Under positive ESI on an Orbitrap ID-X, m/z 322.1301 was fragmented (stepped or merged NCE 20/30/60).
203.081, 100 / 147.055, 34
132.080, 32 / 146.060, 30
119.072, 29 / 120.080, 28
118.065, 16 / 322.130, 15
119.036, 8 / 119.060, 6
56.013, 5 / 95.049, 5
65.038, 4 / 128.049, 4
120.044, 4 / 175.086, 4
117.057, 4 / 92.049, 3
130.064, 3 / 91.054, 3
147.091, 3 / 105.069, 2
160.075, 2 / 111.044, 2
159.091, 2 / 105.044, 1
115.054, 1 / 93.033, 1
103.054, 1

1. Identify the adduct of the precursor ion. [M+H]+
2. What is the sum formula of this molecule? C17H15N5O2
3. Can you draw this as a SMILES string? O=C(Cn1nnn(-c2ccccc2)c1=O)N1CCc2ccccc21
